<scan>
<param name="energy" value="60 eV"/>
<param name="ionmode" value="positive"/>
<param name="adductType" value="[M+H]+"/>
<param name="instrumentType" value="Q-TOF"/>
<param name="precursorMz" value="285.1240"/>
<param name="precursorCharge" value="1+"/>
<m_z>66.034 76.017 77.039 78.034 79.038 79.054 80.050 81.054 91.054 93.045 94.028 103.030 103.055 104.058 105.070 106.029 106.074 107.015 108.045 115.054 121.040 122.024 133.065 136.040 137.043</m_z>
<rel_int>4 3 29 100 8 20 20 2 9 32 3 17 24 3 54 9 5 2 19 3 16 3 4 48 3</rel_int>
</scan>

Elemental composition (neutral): C16H16N2O3. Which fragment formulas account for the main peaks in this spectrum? 136.040 C7H6NO2+, 105.070 C8H9+, 93.045 C5H5N2+, 78.034 C5H4N+, 77.039 C6H5+. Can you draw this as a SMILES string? COc1ncccc1C(=O)NC1CCOc2ccccc21.
